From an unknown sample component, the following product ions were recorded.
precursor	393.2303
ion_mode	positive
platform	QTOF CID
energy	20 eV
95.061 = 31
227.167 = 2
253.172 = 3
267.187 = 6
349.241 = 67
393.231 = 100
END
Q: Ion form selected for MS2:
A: [M+H]+
Q: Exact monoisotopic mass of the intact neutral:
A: 392.2224
Q: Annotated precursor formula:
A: C20H30FN4O3+
Q: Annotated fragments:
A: 349.241 C19H30FN4O+, 267.187 C15H24FN2O+, 95.061 C5H7N2+
Q: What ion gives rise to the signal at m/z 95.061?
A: C5H7N2+
Q: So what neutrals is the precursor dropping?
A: CO2 (carbon dioxide) to 349.241
Q: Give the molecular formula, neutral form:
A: C20H29FN4O3
Q: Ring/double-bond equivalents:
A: 8
Q: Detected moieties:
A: carboxylic acid; amide; tertiary amine; pyrrolidine; pyrazole
Q: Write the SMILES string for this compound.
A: CN(CC1CC(F)CN1Cc1cnn(C)c1)C(=O)C1(C(=O)O)CC2CCC1C2
